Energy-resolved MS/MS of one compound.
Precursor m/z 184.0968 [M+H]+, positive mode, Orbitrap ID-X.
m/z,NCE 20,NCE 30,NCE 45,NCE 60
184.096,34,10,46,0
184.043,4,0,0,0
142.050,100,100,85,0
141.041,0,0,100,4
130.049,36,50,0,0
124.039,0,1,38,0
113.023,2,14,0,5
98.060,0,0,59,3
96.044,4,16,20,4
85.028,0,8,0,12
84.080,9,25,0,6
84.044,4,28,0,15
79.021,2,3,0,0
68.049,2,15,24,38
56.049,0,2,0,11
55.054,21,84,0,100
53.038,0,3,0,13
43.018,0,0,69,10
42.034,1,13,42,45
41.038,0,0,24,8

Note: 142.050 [C6H8NO3+] is the top peak at low CE, replaced by 55.054 [C4H7+] once the energy is high.
Which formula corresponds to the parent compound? C9H13NO3. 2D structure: O=C(O)C1CC(=O)N(CC2CC2)C1.
